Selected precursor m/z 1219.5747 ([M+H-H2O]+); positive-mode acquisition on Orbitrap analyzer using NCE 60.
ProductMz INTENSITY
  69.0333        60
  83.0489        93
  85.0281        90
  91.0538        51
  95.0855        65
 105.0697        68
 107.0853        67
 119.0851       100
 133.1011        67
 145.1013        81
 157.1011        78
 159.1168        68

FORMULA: C58H92O28
SMILES: CC1OC(OC2C(O)COC(OC3C(C)OC(OC4C(OC(=O)C56CCC(C)(C)CC5C5=CCC7C8(C)CC(O)C(OC9OC(C(=O)O)C(O)C(O)C9O)C(C)(CO)C8C(O)CC7(C)C5(C)CC6)OCC(O)C4O)C(O)C3O)C2O)C(O)C(O)C1O
NAME: Butyroside C
